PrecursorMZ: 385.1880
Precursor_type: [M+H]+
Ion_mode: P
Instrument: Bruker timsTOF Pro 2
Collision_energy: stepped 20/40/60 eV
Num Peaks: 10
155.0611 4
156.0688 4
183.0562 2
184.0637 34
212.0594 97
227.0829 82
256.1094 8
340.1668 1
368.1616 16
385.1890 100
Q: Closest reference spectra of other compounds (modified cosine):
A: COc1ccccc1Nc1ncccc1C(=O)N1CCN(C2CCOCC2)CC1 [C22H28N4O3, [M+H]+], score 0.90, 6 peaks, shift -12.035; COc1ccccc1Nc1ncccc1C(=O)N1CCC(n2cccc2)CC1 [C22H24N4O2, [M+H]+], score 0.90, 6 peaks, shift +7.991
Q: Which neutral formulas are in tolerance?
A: C20H24N4O4 (+2.5 ppm), C10H22F6N8O (-3.5 ppm), C17H34ClO5P (-6.5 ppm), C25H24N2O2 (-8.0 ppm); 82 CHNOPSFCl formulas within 10 ppm
Q: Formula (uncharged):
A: C20H24N4O4
Q: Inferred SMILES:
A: COc1ccccc1Nc1ncccc1C(=O)NCC1(C(N)=O)CCOCC1
